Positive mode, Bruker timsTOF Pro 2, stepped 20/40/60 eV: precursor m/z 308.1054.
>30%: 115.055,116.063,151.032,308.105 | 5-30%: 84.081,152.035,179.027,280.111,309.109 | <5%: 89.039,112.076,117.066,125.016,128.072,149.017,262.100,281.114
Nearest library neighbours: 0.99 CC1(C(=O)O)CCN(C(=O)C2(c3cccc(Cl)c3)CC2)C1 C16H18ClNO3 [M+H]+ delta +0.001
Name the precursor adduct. [M+H]+
State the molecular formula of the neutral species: C16H18ClNO3
What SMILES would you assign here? CC1(C(=O)O)CCN(C(=O)C2(c3ccc(Cl)cc3)CC2)C1
